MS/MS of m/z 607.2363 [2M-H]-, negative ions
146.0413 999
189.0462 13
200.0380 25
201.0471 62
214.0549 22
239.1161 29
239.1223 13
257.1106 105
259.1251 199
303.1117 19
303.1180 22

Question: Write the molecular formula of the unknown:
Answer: C16H17FN2O3
Question: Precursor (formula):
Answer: C32H33F2N4O6-
Question: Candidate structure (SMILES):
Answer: CC(C)CC(NC(=O)c1ccc(F)c2ccncc12)C(=O)O
Question: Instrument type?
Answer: Bruker timsTOF Pro 2
Question: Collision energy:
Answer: 60 eV
Question: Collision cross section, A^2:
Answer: 242.0
